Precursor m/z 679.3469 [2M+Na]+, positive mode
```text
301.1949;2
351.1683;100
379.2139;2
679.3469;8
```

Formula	C19H24N2O3
Precursor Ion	C38H48N4NaO6+
Fragments	351.1683 C19H24N2NaO3+
Instrument	Bruker timsTOF Pro 2
Collision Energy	20 eV
Ccs	253.7
